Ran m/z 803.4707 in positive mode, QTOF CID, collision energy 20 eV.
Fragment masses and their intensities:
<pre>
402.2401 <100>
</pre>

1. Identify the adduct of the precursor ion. [2M+H]+
2. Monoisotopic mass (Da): 401.2315
3. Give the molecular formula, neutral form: C22H31N3O4
4. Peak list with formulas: 402.2401 C22H32N3O4+
5. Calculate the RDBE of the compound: 9
